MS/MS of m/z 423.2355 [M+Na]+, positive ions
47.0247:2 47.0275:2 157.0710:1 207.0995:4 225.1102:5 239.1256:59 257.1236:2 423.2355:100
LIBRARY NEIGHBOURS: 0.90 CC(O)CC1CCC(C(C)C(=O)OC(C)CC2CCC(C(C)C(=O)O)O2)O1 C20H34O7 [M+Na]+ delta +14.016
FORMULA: C21H36O7
PRECURSOR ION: C21H36NaO7+
FRAGMENTS: 239.1256 C11H20NaO4+, 225.1102 C10H18NaO4+, 207.0995 C10H16NaO3+
RDBE: 4
CLASS: Organic acids and derivatives > Carboxylic acids and derivatives > Dicarboxylic acids and derivatives
NP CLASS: Polyketides > Polyethers > Macrotetrolides
NAME: Bonactin
SMILES: CCC(O)CC1CCC(C(C)C(=O)OC(C)CC2CCC(C(C)C(=O)O)O2)O1
REPORTED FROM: Streptomyces griseus
INSTRUMENT: Orbitrap ID-X
COLLISION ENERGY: merged NCE 20/45/60
